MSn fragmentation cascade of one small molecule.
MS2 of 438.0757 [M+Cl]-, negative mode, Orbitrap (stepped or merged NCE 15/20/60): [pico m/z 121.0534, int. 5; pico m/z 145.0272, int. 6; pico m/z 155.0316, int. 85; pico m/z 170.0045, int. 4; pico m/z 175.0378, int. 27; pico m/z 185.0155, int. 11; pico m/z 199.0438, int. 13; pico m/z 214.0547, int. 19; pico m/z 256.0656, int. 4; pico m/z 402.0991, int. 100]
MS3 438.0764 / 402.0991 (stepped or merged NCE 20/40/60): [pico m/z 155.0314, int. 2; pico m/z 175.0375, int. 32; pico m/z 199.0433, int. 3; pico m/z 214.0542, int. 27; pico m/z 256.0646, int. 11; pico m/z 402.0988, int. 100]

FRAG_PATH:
C18H20ClF3NO4S-, minus ClH gives C18H19F3NO4S-
Formula: C18H20F3NO4S
Smiles: CCOc1ccc(S(=O)(=O)NCC(O)c2ccc(C(F)(F)F)cc2)cc1C
